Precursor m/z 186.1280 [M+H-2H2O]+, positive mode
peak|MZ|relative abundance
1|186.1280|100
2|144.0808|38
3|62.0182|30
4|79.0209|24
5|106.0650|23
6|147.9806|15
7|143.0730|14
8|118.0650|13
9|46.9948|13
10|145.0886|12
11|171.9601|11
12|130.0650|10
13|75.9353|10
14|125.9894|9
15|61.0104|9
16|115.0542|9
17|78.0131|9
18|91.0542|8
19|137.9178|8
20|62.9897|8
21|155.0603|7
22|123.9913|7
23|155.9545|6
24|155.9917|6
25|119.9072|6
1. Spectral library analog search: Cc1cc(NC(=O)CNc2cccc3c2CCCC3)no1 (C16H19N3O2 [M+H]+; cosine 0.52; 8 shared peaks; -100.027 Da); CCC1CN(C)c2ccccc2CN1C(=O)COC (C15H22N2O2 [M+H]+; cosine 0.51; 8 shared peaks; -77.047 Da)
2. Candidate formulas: C13H19NO2 (+1.2 ppm), C6H19N7S (-1.9 ppm), C10H20FNO3 (-3.9 ppm)
3. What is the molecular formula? C13H19NO2
4. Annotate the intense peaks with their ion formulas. 118.0650 C8H8N+, 115.0542 C9H7+, 106.0650 C7H8N+, 91.0542 C7H7+
5. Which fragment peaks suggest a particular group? 91.0542 = benzyl/tropylium
6. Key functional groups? carboxylic acid, aniline nitrogen, benzene ring
7. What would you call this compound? 7-(2-aminophenyl)heptanoic acid
8. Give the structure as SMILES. Nc1ccccc1CCCCCCC(=O)O
9. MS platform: Orbitrap ID-X, MSn scans merged into one pseudo-MS2
10. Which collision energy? merged NCE 20/40/45/60
